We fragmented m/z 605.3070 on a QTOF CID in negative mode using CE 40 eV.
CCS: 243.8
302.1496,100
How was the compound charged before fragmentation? [2M-H]-
Q: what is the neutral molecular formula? C16H21N3O3
